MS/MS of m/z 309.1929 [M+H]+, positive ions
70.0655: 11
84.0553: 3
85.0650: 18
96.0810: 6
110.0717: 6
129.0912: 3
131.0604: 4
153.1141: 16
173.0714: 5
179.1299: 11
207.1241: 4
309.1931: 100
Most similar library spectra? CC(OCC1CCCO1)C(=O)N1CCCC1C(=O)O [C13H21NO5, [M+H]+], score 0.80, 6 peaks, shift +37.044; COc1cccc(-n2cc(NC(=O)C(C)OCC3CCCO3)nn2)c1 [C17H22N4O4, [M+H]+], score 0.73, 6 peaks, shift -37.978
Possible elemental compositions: C12H25FN4O4 (-1.2 ppm), C15H24N4O3 (+2.5 ppm), C13H26F2N4S (+3.2 ppm), C13H21FN8 (-5.5 ppm), C15H24F4N2 (-6.3 ppm); 14 CHNOPSFCl formulas within 10 ppm
Anyone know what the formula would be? C15H24N4O3
Any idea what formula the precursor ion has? C15H25N4O3+
Annotate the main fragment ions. 207.1241 C10H15N4O+, 179.1299 C9H15N4+, 173.0714 C10H9N2O+, 153.1141 C7H13N4+, 110.0717 C5H8N3+, 96.0810 C6H10N+, 85.0650 C5H9O+, 70.0655 C4H8N+
What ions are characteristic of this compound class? 70.0655 = pyrrolinium (proline/pyrrolidine immonium)
Determine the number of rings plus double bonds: 6
What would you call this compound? 2-[(oxolan-2-yl)methoxy]-N-[1-(pyrrolidin-3-yl)-1H-pyrazol-3-yl]propanamide
Which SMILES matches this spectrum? CC(OCC1CCCO1)C(=O)Nc1ccn(C2CCNC2)n1
Instrument: Bruker timsTOF Pro 2
Energy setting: stepped 20/40/60 eV
Collision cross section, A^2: 176.1
